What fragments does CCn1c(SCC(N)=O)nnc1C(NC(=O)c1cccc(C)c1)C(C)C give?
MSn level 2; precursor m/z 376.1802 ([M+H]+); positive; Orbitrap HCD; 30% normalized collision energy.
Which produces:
(119.049, 93) [C8H7O+];(169.054, 2) [C6H9N4S+];(170.038, 27) [C6H8N3OS+];(176.070, 4);(187.065, 32) [C6H11N4OS+];(190.123, 7) [C12H16NO+]
(196.054, 3) [C8H10N3OS+];(224.085, 27) [C10H14N3OS+];(241.112, 100) [C10H17N4OS+];(359.153, 39) [C18H23N4O2S+];(376.180, 23) [C18H26N5O2S+]
